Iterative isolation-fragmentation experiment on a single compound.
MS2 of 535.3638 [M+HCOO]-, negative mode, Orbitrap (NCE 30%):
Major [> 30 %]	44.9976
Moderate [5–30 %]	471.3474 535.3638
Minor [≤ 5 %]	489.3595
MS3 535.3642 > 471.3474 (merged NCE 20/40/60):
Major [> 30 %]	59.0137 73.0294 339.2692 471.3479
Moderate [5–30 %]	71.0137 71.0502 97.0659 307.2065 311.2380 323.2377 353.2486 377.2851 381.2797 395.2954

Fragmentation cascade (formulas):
C31H51O7- -(CH4O3)-> C30H47O4-
formula: C30H50O5
smiles: CC(CC(O)C(O)C(C)(C)O)C1=C2CC(O)C3C4(C)CCC(=O)C(C)(C)C4CCC3(C)C2(C)CC1
name: Alisol A
main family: Alismataceae
